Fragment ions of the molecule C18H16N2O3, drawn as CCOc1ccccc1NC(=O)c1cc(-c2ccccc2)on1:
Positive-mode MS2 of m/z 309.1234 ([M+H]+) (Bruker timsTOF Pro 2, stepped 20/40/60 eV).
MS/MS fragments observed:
Medium [5-30%] | 80.050 [C5H6N+],89.039 [C7H5+],90.037,91.055 [C7H7+],102.035 [C7H4N+],108.045 [C6H6NO+],109.053 [C6H7NO+],116.050 [C8H6N+],119.037 [C7H5NO+],146.024 [C8H4NO2+],164.071 [C9H10NO2+],235.086 [C15H11N2O+],281.092 [C16H13N2O3+],291.113 [C18H15N2O2+]
Tall [above 30% of base peak] | 77.039 [C6H5+],105.034 [C7H5O+],136.040 [C7H6NO2+],172.040 [C10H6NO2+],263.082 [C16H11N2O2+],309.124 [C18H17N2O3+]
